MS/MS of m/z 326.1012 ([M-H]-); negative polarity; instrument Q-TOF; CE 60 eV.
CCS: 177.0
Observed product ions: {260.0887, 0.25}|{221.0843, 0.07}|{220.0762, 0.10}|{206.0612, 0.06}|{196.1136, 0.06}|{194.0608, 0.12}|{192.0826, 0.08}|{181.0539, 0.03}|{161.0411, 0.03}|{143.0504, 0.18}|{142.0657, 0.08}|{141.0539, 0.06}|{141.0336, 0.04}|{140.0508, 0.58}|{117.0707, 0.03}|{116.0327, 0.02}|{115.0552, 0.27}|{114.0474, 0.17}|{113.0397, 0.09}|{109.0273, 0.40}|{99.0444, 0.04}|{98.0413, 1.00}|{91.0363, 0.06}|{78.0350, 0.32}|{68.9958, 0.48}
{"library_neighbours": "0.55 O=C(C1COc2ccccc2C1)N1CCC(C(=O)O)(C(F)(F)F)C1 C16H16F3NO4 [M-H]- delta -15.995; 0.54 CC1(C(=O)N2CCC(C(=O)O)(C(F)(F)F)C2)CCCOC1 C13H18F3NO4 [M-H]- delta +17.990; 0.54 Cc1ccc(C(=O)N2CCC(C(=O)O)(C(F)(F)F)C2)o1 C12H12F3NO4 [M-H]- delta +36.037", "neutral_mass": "327.1082", "candidate_formulas": "C16H16F3NO3 (+0.8 ppm), C18H17NO5 (-6.7 ppm), C14H16ClF2N5 (+6.9 ppm), C11H17N7O3S (-8.8 ppm); 54 CHNOPSFCl formulas within 10 ppm", "formula": "C16H16F3NO3", "rdbe": "8", "smiles": "C1CC(C(=O)O)(C(F)(F)F)CN1C(=O)c1ccc2c(c1)CCC2", "name": "1-(2,3-dihydro-1H-indene-5-carbonyl)-3-(trifluoromethyl)pyrrolidine-3-carboxylic acid"}
